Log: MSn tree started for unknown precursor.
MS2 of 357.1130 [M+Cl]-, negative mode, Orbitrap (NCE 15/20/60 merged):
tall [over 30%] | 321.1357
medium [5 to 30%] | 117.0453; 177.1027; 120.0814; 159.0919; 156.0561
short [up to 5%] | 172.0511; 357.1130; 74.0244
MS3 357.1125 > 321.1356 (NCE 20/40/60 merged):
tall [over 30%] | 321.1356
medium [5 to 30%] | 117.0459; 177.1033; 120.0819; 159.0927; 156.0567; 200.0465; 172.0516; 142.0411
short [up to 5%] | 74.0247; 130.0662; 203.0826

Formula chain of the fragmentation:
C18H18ClN4O2- -(ClH)-> C18H17N4O2-
Give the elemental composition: C18H18N4O2. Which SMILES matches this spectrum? Cc1cccc(C)c1NC(=O)CNC(=O)c1ccc2[nH]ncc2c1.
